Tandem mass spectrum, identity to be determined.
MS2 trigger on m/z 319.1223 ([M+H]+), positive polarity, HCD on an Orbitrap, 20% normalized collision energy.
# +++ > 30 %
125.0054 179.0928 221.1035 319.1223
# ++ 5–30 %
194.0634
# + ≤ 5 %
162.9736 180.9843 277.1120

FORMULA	C15H18N4O2S
SMILES	CC(=O)Nc1cnn(C2CCN(C(=O)c3cc(C)cs3)C2)c1
